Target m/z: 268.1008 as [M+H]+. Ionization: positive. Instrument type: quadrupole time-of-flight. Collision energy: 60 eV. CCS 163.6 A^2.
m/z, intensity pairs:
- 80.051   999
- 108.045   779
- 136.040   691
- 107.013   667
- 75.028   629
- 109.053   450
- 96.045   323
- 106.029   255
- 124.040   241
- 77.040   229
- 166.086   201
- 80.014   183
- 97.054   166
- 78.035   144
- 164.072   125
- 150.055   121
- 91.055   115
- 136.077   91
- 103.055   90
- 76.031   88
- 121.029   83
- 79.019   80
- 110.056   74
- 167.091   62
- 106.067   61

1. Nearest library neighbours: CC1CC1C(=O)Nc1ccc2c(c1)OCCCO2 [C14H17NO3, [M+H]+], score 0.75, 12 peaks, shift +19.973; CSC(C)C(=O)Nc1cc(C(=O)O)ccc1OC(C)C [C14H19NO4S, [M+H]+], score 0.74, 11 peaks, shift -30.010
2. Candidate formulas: C11H11F2N5O (+1.3 ppm), C13H17NO3S (+2.3 ppm), C11H19F2NS2 (+3.1 ppm), C9H16F2N3O2P (-4.9 ppm); 16 CHNOPSFCl formulas within 10 ppm
3. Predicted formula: C13H17NO3S
4. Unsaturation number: 6
5. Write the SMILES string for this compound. CSCCC(=O)Nc1ccc2c(c1)OCCCO2
